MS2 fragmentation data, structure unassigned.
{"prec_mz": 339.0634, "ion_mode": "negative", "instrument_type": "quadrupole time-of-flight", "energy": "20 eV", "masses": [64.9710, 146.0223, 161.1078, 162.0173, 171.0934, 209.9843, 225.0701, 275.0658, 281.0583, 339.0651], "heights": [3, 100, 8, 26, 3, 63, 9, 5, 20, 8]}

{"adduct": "[M-H]-", "formula": "C12H15F3N2O4S", "smiles": "CCC(C)N(CC(=O)O)S(=O)(=O)c1cnccc1C(F)(F)F"}
